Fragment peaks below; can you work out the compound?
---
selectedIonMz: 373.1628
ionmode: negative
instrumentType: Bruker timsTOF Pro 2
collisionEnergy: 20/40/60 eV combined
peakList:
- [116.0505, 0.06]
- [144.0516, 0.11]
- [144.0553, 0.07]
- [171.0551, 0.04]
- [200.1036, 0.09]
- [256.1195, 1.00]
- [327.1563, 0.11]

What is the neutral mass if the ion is [M+HCOO]-? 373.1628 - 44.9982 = 328.1646 Da.
Formula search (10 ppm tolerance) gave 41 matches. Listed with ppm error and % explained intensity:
C16H20N6O2 -0.5 ppm, 100%
C11H23F3N6S -3.4 ppm, 93%
C13H21FN6O3 -4.0 ppm, 97%
C16H25FN2O2S +7.7 ppm, 97%
Candidate C16H20N6O2 preferred (-0.5 ppm, RDBE 10); candidates such as C13H21FN6O3 achieve the same coverage only with more heteroatom kinds.
Major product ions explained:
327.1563 C16H19N6O2-, loss of formic acid from the adduct (CH2O2)
256.1195 C13H14N5O-, loss of C4H7NO3
144.0553 C8H6N3-, loss of C9H15N3O4
116.0505 C8H6N-, loss of C9H15N5O4
Compound: CCNC(=O)N1CCN(C(=O)c2ccc(-n3ccnn3)cc2)CC1; Formula: C16H20N6O2
